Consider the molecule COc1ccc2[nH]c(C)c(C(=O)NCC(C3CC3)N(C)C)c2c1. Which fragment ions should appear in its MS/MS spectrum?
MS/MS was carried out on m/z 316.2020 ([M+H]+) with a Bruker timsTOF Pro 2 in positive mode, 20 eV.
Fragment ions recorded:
tall [> 30 %]: 271.145 [C16H19N2O2+] / 188.071 [C11H10NO2+] / 316.202 [C18H26N3O2+]
medium [5–30 %]: 129.139 [C7H17N2+]
Ion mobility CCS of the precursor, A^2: 181.0
